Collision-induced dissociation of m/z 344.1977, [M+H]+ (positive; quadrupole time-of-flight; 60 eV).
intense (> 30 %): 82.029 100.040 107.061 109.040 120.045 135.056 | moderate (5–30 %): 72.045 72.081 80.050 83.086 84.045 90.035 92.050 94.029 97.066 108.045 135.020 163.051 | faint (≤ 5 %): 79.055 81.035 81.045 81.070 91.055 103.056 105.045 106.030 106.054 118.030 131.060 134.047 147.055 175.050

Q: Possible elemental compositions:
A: C19H25N3O3 (+2.4 ppm), C9H26FN9O2S (-2.9 ppm), C18H30ClNO3 (-2.9 ppm), C10H30N7O2PS (-4.4 ppm), C13H26N7O2P (+5.4 ppm); 39 CHNOPSFCl formulas within 10 ppm
Q: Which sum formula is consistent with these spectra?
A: C19H25N3O3
Q: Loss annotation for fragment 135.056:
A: C12H19NO2
Q: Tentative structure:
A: O=C(CCc1nc(-c2ccoc2)no1)N(CC1CC1)C1CCCCC1
Q: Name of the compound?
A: N-cyclohexyl-N-(cyclopropylmethyl)-3-[3-(furan-3-yl)-1,2,4-oxadiazol-5-yl]propanamide
